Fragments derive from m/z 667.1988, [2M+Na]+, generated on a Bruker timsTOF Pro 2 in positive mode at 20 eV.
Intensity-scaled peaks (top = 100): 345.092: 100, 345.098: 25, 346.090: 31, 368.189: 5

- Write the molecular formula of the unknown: C15H13F3N4O
- Give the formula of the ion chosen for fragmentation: C30H26F6N8NaO2+
- Double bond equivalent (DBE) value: 10
